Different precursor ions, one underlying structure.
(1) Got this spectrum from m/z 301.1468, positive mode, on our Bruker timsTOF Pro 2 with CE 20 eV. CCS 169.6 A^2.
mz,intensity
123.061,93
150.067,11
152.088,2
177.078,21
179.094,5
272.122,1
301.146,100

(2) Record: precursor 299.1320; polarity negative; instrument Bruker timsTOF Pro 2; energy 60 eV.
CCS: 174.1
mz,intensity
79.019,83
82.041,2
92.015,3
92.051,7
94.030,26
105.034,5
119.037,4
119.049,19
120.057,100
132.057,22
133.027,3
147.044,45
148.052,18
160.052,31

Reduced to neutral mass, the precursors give 300.1395 from 301.1468 as [M+H]+, 300.1393 from 299.1320 as [M-H]-.
- Molecular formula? C16H17FN4O
- Note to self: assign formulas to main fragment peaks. from the [M-H]- precursor, 160.052 C8H6N3O-, 148.052 C7H6N3O-, 147.044 C7H5N3O-, 132.057 C7H6N3-, 120.057 C6H6N3-
- SMILES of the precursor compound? Cc1ccc(F)cc1CNCCc1nnc(-c2ccco2)[nH]1
